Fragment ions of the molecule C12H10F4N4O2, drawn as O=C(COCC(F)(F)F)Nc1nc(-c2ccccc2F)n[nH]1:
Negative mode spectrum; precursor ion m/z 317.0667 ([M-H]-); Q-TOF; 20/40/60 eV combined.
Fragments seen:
+++ over 30% at m/z 177.058; 317.067.
++ 5 to 30% at m/z 203.038; 217.054; 233.048; 297.061.
+ up to 5% at m/z 187.042.
